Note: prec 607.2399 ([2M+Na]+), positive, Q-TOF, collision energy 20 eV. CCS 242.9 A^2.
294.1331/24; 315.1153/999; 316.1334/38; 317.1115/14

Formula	C15H20N2O2S
